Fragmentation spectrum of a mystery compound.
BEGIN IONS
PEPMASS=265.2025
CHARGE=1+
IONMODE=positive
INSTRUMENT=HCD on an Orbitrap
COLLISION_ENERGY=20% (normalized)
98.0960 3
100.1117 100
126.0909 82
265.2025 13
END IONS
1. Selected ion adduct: [M+H]+
2. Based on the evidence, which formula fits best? C14H24N4O
3. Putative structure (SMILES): Cc1[nH]ncc1CCCNC(=O)N1CCCCC1C
